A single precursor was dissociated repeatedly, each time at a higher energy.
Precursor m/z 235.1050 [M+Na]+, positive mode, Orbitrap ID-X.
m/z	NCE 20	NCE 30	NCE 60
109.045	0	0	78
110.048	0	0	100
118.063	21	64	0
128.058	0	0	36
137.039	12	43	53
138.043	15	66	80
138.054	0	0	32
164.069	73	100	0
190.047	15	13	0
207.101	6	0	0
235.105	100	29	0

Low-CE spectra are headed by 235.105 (C10H16N2NaO3+); high-CE spectra are headed by 110.048 (C5H6N2O+).
Formula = C10H16N2O3
Smiles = CCNC(=O)N1C2CCC(C2)C1C(=O)O
